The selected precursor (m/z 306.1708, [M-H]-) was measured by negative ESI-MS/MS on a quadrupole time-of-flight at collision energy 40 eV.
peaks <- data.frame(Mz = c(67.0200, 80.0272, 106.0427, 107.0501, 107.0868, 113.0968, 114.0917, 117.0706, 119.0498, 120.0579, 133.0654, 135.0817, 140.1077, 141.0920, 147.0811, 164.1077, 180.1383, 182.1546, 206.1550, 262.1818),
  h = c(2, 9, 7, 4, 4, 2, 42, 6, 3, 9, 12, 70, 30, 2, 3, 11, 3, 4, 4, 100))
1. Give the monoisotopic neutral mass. 307.1784
2. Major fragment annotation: 262.1818 C16H24NO2-, 140.1077 C8H14NO-, 135.0817 C9H11O-, 133.0654 C9H9O-, 114.0917 C6H12NO-
3. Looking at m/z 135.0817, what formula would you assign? C9H11O-
4. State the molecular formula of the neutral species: C17H25NO4
5. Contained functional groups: carboxylic acid, amide, piperidine, furan
6. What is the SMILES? C(C)(C(=O)N1CCC(Cc2occc2C(=O)O)CC1)C(C)C
